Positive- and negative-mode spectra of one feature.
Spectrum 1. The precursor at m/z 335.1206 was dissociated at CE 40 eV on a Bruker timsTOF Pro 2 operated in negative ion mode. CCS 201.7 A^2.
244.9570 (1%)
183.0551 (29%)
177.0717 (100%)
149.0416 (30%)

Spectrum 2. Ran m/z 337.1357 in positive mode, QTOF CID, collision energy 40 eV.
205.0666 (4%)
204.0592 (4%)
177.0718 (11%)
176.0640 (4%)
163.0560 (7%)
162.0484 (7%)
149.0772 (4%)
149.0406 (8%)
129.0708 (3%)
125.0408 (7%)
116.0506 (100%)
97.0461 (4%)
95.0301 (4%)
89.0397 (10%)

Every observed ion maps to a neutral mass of 336.1279 from 335.1206 as [M-H]-, 336.1284 from 337.1357 as [M+H]+.
Question: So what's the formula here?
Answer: C20H17FN2O2
Question: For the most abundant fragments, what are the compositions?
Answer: from the [M-H]- precursor, 183.0551 C11H7N2O-; 177.0717 C11H10FO-; 149.0416 C9H6FO-
Question: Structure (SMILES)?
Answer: N#Cc1ccc(CNC(=O)C2CC23CCOc2ccc(F)cc23)cc1
Question: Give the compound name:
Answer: (2'S,4R)-N-[(4-cyanophenyl)methyl]-6-fluoro-2,3-dihydrospiro[1-benzopyran-4,1'-cyclopropane]-2'-carboxamide
